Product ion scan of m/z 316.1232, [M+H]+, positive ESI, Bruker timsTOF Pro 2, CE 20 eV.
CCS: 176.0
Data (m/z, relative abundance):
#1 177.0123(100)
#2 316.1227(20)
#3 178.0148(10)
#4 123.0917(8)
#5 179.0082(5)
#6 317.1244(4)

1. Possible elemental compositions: C15H17N5OS (+1.7 ppm), C12H24ClFNO3P (-2.3 ppm), C15H14FN5O2 (+8.8 ppm); 43 CHNOPSFCl formulas within 10 ppm
2. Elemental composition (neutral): C15H17N5OS
3. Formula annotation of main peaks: 177.0123 C8H5N2OS+; 123.0917 C7H11N2+
4. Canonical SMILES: Cc1n[nH]c(C)c1CCNC(=O)c1ccc(-c2cc[nH]n2)s1
